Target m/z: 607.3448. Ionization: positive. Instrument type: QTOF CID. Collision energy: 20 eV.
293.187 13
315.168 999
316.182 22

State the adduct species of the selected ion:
[2M+Na]+
Neutral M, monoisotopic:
292.1787
What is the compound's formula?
C16H24N2O3
Count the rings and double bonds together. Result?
6
